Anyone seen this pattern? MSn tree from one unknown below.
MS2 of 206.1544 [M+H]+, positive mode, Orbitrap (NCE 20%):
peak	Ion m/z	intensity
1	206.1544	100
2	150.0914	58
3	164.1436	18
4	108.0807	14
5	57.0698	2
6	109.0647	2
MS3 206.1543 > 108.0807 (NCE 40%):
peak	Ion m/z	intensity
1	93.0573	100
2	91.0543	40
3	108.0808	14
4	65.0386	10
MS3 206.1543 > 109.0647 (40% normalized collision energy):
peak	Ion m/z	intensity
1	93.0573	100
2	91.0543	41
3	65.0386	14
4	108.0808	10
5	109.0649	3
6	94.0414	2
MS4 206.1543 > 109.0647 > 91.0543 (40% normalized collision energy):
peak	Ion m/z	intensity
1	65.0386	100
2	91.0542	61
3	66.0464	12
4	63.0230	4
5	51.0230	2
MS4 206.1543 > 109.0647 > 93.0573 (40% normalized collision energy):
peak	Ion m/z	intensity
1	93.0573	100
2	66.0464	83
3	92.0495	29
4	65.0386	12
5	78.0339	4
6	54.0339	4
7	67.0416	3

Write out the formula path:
C13H20NO+ -(C6H10O)-> C7H10N+
1. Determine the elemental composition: C13H19NO
2. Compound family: Anilides
3. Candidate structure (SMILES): CCCCc1ccc(NC(C)=O)c(C)c1
